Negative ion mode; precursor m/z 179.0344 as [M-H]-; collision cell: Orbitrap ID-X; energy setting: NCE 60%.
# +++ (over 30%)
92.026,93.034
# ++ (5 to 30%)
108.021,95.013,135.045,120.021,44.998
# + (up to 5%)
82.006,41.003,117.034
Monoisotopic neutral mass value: 180.0423
Assign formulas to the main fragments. 135.045 C8H7O2-; 120.021 C7H4O2-; 108.021 C6H4O2-; 93.034 C6H5O-; 92.026 C6H4O-; 44.998 CHO2-; 41.003 C2HO-
Which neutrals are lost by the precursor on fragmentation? CO2 (carbon dioxide) to 135.045
What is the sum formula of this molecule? C9H8O4
RDBE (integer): 6
Based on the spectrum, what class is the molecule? Organic oxygen compounds > Organooxygen compounds > Carbonyl compounds
Detected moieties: carboxylic acid, ketone, phenol, benzene ring
Putative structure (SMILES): O=C(C)c1ccc(O)c(C(=O)O)c1
Structure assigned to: 5-Acetylsalicylic acid
